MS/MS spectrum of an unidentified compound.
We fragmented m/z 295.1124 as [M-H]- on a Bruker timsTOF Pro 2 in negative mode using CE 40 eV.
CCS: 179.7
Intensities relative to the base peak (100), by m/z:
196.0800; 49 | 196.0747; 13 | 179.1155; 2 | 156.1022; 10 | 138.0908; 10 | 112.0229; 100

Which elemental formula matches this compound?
C14H20N2O3S
Tentative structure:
CCc1ncc(C(=O)N2CCCC(CCC(=O)O)C2)s1
Compound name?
3-[1-(2-ethyl-1,3-thiazole-5-carbonyl)piperidin-3-yl]propanoic acid
